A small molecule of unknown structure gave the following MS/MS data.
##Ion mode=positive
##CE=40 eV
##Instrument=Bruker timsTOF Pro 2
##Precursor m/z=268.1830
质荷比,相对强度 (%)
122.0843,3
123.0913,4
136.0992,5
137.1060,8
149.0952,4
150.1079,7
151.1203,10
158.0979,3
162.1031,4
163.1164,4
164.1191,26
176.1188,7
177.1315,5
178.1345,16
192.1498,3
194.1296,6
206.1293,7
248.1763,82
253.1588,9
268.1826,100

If [M+H]+ is correct, the neutral compound is 268.1830 - 1.0073 = 267.1757 Da.
Candidates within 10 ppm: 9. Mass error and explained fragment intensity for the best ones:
C11H23F2N3O2 -0.4 ppm, 45%
C14H22FN3O +3.9 ppm, 84%
C7H19F2N9 +9.6 ppm, 75%
m/z 194.1296 fits C14H22FN3O (as C10H16N3O+) and rules out C7H19F2N9.
Looks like C14H22FN3O is the answer: fragments fit, +3.9 ppm, RDBE 5.
Working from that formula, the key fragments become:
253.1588 C13H20FN3O+, loss of a methyl radical (CH3)
248.1763 C14H22N3O+, loss of hydrogen fluoride (FH)
206.1293 C11H16N3O+, loss of C3H7F
176.1188 C10H14N3+, loss of C4H9FO
137.1060 C8H13N2+, loss of C6H10FNO
Proposed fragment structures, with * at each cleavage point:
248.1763 *CCC1CN(c2cc(CC)nc(CC)n2)CCO1
137.1060 *c1cc(CC)nc(CC)n1
Compound: 4-(2,6-diethylpyrimidin-4-yl)-2-(2-fluoroethyl)morpholine. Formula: C14H22FN3O. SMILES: N1(c2cc(CC)nc(CC)n2)CCOC(CCF)C1.
